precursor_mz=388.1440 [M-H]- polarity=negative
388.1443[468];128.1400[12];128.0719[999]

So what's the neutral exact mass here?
389.1506
Write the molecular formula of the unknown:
C20H24ClN3O3
Determine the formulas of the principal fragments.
128.0719 C6H10NO2-
Substructures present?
carboxylic acid, amide, benzene ring, piperidine, pyrazole, aryl chloride
Elucidated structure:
Cc1ccc(-n2nc(C)c(CC(=O)N3CCCCC3C(=O)O)c2C)cc1Cl
Instrument:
Bruker timsTOF Pro 2
Energy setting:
20 eV
CCS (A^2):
198.3
